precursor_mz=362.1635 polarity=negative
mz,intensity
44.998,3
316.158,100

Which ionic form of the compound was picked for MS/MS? [M+HCOO]-. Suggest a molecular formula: C16H20FN5O. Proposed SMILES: O=C(Cc1ccc(F)cc1)NCc1nnnn1C1CCCCC1. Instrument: Orbitrap ID-X. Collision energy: 15% (normalized).
